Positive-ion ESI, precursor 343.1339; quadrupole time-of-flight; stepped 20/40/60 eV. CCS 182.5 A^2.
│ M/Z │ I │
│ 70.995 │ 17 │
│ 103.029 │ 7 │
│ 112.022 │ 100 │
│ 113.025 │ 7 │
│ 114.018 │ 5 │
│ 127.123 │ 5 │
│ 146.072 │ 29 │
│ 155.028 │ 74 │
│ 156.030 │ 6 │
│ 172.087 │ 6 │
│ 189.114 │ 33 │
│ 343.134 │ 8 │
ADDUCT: [M+H]+
FRAGMENTS: 189.114 C10H13N4+; 172.087 C10H10N3+; 155.028 C6H7N2OS+; 146.072 C8H8N3+; 112.022 C5H6NS+; 103.029 C6H3N2+
FORMULA: C16H18N6OS
RDBE: 11
NAME: 4-(4-cyanopyridin-2-yl)-N-[(2-methyl-1,3-thiazol-4-yl)methyl]piperazine-1-carboxamide
SMILES: s1cc(CNC(=O)N2CCN(c3cc(C#N)ccn3)CC2)nc1C
